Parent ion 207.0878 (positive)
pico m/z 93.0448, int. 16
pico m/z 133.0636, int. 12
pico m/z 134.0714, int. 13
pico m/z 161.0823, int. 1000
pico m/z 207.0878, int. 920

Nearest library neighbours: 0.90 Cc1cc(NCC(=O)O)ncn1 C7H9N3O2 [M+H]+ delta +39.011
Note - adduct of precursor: [M+H]+
Composition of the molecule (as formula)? C9H10N4O2
Fragment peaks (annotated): 161.0823 C8H9N4+
Candidate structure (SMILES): Cn1cc(-c2ccn(CC(=O)O)n2)cn1
Instrument: Orbitrap ID-X
CE: NCE 20
